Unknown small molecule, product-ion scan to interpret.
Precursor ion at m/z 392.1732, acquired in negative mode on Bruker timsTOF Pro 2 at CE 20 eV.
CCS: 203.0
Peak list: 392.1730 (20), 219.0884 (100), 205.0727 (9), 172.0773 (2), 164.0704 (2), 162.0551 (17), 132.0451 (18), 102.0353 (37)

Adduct [M-H]- -> M = 392.1732 + 1.0073 = 393.1805 Da
formula_candidates=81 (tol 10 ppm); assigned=C21H23N5O3; error=+1.0 ppm; rdbe=13
Assign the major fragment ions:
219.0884 C10H11N4O2-, loss of C11H11NO
205.0727 C9H9N4O2-, loss of C12H13NO
132.0451 C8H6NO-, loss of C13H16N4O2
102.0353 C7H4N-, loss of C14H18N4O3
Result: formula C21H23N5O3, SMILES COc1ccc(-c2nnn(CC(=O)NC3CCCc4ccccc43)n2)cc1OC
